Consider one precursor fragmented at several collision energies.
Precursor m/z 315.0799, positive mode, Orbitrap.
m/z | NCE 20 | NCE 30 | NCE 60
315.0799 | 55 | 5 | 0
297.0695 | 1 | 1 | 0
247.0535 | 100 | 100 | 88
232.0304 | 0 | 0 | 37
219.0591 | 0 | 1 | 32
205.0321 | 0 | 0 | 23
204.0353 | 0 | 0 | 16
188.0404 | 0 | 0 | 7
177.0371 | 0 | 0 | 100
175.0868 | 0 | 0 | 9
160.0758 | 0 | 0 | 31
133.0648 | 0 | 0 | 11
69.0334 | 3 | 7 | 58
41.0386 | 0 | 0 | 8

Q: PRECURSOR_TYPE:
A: [M+H]+
Q: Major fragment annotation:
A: 247.0535 C12H11N2O2S+; 232.0304 C11H8N2O2S+; 219.0591 C11H11N2OS+; 204.0353 C10H8N2OS+; 69.0334 C4H5O+
Q: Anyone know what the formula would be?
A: C16H14N2O3S
Q: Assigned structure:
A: COc1ccc2oc(-c3csc(NC(=O)C4CC4)n3)cc2c1
